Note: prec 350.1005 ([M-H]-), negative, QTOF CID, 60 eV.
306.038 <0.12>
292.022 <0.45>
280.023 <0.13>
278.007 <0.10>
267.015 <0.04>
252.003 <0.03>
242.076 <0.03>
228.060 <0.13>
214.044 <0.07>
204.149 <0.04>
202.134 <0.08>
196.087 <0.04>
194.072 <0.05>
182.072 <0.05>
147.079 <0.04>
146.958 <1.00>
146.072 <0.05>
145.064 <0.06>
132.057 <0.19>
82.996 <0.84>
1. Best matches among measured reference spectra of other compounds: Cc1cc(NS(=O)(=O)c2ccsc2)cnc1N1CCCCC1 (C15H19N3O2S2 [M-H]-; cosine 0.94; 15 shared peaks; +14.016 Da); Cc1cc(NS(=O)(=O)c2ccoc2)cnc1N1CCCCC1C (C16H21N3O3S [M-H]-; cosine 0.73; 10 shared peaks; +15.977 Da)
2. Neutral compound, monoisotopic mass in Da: 351.1075
3. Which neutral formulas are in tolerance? C16H21N3O2S2 (+0.7 ppm), C13H25ClF3NS2 (+2.5 ppm), C11H21F3NO6P (+5.5 ppm), C13H22ClF4NOS (+8.8 ppm); 90 CHNOPSFCl formulas within 10 ppm
4. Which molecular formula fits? C16H21N3O2S2
5. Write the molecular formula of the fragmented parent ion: C16H20N3O2S2-
6. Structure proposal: Cc1cc(NS(=O)(=O)c2ccsc2)cnc1N1CCCCC1C
7. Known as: N-[5-methyl-6-(2-methylpiperidin-1-yl)pyridin-3-yl]thiophene-3-sulfonamide
